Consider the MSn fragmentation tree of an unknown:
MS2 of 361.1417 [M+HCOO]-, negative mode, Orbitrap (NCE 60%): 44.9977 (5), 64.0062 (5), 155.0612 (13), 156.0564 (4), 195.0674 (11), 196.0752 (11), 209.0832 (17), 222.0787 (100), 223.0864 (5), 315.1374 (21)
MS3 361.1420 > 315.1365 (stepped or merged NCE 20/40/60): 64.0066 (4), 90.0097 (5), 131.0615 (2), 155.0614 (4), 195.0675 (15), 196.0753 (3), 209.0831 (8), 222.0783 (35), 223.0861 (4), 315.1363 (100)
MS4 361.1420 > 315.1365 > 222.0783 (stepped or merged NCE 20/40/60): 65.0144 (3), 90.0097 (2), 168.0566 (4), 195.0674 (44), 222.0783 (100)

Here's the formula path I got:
C19H17N6O2- -(CH2O2)-> C18H15N6- -(C6H7N)-> C12H8N5-
formula	C18H16N6
smiles	Cc1cccc(-n2ncc3c(NCc4cccnc4)ncnc32)c1
